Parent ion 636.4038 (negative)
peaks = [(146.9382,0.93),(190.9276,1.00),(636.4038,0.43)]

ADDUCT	[M+Cl]-
CANDIDATE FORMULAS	C36H59NO6 (+0.3 ppm), C35H54F3N5 (+2.1 ppm), C31H59F4NO5 (+2.4 ppm), C26H60FN7O5S (-2.8 ppm), C31H61Cl2N7 (-3.6 ppm); 50 CHNOPSFCl formulas within 5 ppm
FORMULA	C36H59NO6
INSTRUMENT	Orbitrap ID-X
COLLISION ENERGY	NCE 20%
